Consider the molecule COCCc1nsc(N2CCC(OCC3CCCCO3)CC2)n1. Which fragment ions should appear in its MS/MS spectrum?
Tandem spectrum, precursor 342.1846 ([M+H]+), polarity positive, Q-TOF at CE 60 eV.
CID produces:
80.0504:6[C5H6N+] 82.0659:11[C5H8N+] 86.0068:30 87.0020:26[C2H3N2S+] 108.0690:12 109.0766:14 113.0177:26[C4H5N2S+] 114.0381:24 140.0283:100[C5H6N3S+] 141.0491:8 166.0444:11[C7H8N3S+] 194.0755:9[C9H12N3S+]
